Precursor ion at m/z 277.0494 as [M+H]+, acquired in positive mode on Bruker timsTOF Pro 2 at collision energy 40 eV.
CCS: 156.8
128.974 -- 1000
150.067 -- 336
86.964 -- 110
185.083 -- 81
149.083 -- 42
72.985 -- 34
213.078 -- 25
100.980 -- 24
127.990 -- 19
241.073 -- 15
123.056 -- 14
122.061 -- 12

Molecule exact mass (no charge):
276.0414
Possible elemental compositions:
C7H12ClF3N4S (-0.7 ppm), C12H9ClN4O2 (+2.6 ppm), C14H9FO5 (-4.6 ppm), C7H9FN6O3S (-7.1 ppm), C9H9FN2O7 (+9.9 ppm); 56 CHNOPSFCl formulas within 10 ppm
Formula:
C12H9ClN4O2
Q: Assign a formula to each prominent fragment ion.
185.083 C10H9N4+; 149.083 C7H9N4+; 128.974 C5H2ClO2+; 72.985 C3H2Cl+
Functional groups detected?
pyridine; furan; pyrazole; aryl chloride
What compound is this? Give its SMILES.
Cn1[nH]cc2c(=NC(=O)c3ccoc3Cl)ccnc1-2
Name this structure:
2-chloro-N-{1-methyl-1H,2H,4H-pyrazolo[3,4-b]pyridin-4-ylidene}furan-3-carboxamide
